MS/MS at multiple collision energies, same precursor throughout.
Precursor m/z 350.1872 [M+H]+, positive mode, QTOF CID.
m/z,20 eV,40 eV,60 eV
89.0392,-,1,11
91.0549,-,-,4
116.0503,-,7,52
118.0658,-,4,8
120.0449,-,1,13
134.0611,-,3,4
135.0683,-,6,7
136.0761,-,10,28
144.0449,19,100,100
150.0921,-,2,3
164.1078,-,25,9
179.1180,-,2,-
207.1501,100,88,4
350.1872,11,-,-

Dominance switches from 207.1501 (C12H19N2O+) to 144.0449 (C9H6NO+) across the collision energy range.
1. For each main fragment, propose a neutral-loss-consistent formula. 207.1501 C12H19N2O+; 164.1078 C10H14NO+; 144.0449 C9H6NO+; 136.0761 C8H10NO+; 120.0449 C7H6NO+; 116.0503 C8H6N+; 89.0392 C7H5+
2. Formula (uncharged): C21H23N3O2
3. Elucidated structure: CCOc1ccccc1N1CCN(C(=O)c2c[nH]c3ccccc23)CC1
